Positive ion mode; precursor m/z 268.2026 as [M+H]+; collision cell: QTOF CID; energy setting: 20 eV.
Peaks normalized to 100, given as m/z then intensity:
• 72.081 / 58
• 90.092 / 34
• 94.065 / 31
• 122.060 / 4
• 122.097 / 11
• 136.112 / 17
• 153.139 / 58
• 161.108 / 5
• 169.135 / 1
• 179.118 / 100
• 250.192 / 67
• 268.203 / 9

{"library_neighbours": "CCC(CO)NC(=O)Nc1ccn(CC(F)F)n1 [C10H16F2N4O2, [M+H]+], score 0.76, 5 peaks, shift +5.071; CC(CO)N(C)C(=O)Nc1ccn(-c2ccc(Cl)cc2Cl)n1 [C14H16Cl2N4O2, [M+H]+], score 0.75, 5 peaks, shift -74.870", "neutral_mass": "267.1947", "formula": "C14H25N3O2", "fragments": "250.192 C14H24N3O+, 179.118 C10H15N2O+, 153.139 C9H17N2+, 136.112 C9H14N+, 122.097 C8H12N+, 94.065 C6H8N+, 90.092 C4H12NO+, 72.081 C4H10N+", "groups": "alcohol; urea", "smiles": "CC(CCc1cccn1C)NC(=O)NCC(C)(C)O"}
